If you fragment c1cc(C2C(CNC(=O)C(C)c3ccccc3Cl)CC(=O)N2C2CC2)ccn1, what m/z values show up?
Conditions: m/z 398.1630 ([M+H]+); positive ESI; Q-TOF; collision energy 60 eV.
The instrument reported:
[(77.0387 0.190) [C6H5+] (80.0494 0.339) [C5H6N+] (103.0545 1.000) [C8H7+] (117.0576 0.104) [C8H7N+] (118.0655 0.188) [C8H8N+] (119.0688 0.146) (130.0656 0.220) [C9H8N+] (132.0809 0.072) [C9H10N+] (133.0768 0.072) [C8H9N2+] (136.0764 0.093) [C8H10NO+] (139.0315 0.844) [C8H8Cl+] (145.0766 0.110) [C9H9N2+] (146.0606 0.091) [C9H8NO+] (146.0840 0.085) [C9H10N2+] (161.0719 0.072)]
Ion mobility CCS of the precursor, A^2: 195.0
